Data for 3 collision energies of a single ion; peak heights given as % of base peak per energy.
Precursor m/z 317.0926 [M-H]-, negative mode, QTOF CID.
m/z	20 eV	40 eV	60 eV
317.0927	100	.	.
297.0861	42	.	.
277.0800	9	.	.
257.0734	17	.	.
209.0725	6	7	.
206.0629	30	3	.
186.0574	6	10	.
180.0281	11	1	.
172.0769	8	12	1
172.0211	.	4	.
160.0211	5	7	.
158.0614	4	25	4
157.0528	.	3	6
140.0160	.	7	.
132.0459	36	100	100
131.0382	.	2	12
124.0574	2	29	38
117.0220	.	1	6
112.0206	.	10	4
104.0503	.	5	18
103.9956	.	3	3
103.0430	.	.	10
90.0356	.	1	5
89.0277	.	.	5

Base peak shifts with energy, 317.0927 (C14H13F4N2O2-) first, then 132.0459 (C8H6NO-) at the top of the ramp.
1. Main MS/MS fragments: 297.0861 C14H12F3N2O2-; 257.0734 C14H10FN2O2-; 206.0629 C11H9FNO2-; 186.0574 C11H8NO2-; 180.0281 C6H5F3NO2-; 172.0769 C11H10NO-; 158.0614 C10H8NO-; 132.0459 C8H6NO-
2. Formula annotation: C14H14F4N2O2
3. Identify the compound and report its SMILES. Cc1ccc(NC(=O)C2CC(=O)N(CC(F)(F)F)C2)c(F)c1
